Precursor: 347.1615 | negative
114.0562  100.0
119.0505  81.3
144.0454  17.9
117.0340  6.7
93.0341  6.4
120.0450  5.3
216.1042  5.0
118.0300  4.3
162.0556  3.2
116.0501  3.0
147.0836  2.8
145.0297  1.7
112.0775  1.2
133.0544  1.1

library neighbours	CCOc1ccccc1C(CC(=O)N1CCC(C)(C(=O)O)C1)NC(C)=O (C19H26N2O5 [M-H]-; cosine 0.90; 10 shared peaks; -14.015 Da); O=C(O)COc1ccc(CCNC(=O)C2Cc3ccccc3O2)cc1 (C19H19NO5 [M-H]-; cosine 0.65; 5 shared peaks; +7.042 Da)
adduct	[M-H]-
formula	C18H24N2O5
fragments	144.0454 C9H6NO-; 119.0505 C8H7O-; 114.0562 C5H8NO2-
smiles	CCOc1ccccc1C(CC(=O)N1CCC(C(=O)O)C1)NC(C)=O
instrument	Bruker timsTOF Pro 2
collision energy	60 eV
ccs	183.2
